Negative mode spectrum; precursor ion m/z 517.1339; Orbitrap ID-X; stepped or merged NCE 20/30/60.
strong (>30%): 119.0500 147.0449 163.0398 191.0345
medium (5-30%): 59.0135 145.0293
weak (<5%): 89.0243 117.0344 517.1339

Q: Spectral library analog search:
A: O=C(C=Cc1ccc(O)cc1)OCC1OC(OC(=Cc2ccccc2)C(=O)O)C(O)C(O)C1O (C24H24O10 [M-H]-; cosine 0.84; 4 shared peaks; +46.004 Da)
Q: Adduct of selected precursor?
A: [M-H]-
Q: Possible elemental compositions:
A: C24H27ClF4N2O2S (-1.2 ppm), C18H31FN2O10S2 (+1.5 ppm), C25H26O12 (-2.4 ppm), C14H28ClF5N8OS2 (-4.7 ppm); 278 CHNOPSFCl formulas within 5 ppm
Q: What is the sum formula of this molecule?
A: C25H26O12
Q: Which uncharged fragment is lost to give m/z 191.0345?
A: C15H18O8
Q: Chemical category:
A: Phenylpropanoids and polyketides / Cinnamic acids and derivatives
Q: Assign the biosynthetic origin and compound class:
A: Terpenoids > Monoterpenoids
Q: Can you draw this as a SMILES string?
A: O=C(C=Cc1ccc(O)cc1)OCC1=CC2OC(=O)C3=COC(OC4OC(CO)C(O)C(O)C4O)C1C32
Q: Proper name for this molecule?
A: 10-O-Coumaroyl-10-O-deacetylasperuloside
Q: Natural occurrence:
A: Daphniphyllum himalense, Daphniphyllum himalaense, Daphniphyllum angustifolium
